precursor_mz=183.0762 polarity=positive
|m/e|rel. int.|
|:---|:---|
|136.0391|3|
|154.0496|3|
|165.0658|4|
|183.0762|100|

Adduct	[M+H]+
Formula	C8H10N2O3
Fragments	165.0658 C8H9N2O2+, 136.0391 C7H6NO2+
Smiles	Cc1nn(C)c(=O)c(C(=O)O)c1C
Name	2,5,6-trimethyl-3-oxo-2,3-dihydropyridazine-4-carboxylic acid
Instrument	Orbitrap ID-X
Collision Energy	20% (normalized)
